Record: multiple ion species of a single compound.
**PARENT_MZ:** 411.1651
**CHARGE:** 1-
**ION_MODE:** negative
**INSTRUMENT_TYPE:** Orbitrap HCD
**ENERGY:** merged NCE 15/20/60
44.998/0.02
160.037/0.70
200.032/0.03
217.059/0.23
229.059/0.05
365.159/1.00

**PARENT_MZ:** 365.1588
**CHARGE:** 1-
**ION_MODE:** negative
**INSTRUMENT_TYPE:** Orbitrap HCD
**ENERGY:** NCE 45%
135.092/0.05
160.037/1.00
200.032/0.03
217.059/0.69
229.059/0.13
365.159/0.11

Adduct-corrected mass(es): 366.1669 from 411.1651 as [M+HCOO]-, 366.1661 from 365.1588 as [M-H]-.
formula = C18H21F3N4O
fragments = from the [M+HCOO]- precursor, 365.159 C18H20F3N4O-; 160.037 C7H5F3N-
smiles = Cn1nccc1C1CCCN(CC(=O)Nc2cccc(C(F)(F)F)c2)C1
